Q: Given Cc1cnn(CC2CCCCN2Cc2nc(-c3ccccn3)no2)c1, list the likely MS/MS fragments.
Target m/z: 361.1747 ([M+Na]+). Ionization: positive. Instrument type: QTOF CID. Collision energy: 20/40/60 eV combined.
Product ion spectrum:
strong (>30%): 361.175 110.097
medium (5-30%): 82.065 192.150
Ion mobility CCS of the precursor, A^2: 183.4
